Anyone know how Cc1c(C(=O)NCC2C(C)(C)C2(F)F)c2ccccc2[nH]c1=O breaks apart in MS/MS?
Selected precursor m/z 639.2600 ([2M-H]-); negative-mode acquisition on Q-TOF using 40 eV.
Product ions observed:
medium (5 to 30%): [158.0619]
large (over 30%): [319.1264]
